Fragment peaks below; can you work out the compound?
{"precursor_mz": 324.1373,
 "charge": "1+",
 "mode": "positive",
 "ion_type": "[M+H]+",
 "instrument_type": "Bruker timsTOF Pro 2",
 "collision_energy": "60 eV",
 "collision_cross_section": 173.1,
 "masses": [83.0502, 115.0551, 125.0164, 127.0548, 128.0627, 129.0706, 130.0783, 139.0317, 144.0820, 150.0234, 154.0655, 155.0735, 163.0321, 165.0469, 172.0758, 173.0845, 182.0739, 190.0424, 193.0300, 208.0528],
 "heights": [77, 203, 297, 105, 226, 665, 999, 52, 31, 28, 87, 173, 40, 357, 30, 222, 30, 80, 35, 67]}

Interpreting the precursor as [M+H]+ gives M = 324.1373 - 1.0073, i.e. 323.1300 Da.
formula_candidates=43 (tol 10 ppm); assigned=C17H22ClNO3; error=+3.7 ppm; rdbe=7
Given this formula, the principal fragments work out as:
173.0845 C11H11NO+, loss of C6H12ClO2
165.0469 C10H10Cl+, loss of C7H13NO3
155.0735 C11H9N+, loss of C6H14ClO3
130.0783 C10H10+, loss of C7H13ClNO3
129.0706 C10H9+, loss of C7H14ClNO3
128.0627 C10H8+, loss of C7H15ClNO3
127.0548 C10H7+, loss of C7H16ClNO3
125.0164 C7H6Cl+, loss of C10H17NO3; chlorobenzyl
115.0551 C9H7+, loss of C8H16ClNO3
Annotated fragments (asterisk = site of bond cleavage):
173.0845 *C(=O)N1Cc2c(*)cccc2C(C)C1
165.0469 *Cc1c(Cl)cccc1C(C)C*
125.0164 *Cc1c(*)cccc1Cl
Correct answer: CC1CN(C(=O)CC(C)(C)CC(=O)O)Cc2c(Cl)cccc21 with formula C17H22ClNO3
